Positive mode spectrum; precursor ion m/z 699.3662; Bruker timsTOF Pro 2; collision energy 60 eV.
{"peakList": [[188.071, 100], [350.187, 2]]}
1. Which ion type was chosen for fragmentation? [2M+H]+
2. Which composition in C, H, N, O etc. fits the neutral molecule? C21H23N3O2
3. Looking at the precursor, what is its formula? C42H47N6O4+
4. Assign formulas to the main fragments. 188.071 C11H10NO2+
5. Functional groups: amide, lactam, benzene ring, pyridine, piperidine
6. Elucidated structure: O=C(c1ccc(N2CCCC2=O)cc1)N1CCC(c2ccccn2)CC1
7. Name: 1-{4-[4-(pyridin-2-yl)piperidine-1-carbonyl]phenyl}pyrrolidin-2-one
